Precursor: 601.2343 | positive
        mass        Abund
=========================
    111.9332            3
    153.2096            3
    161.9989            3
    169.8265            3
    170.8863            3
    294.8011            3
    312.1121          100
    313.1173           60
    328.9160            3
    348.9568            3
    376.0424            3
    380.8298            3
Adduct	[2M+Na]+
Neutral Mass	289.1227
Formula	C15H16FN3O2
Fragments	312.1121 C15H16FN3NaO2+
Rdbe	9
Smiles	COC(=O)C1CCc2nnc(-c3ccccc3F)n2CC1
Name	methyl 3-(2-fluorophenyl)-5H,6H,7H,8H,9H-[1,2,4]triazolo[4,3-a]azepine-7-carboxylate
Instrument	Bruker timsTOF Pro 2
Collision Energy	60 eV
Ccs	255.8
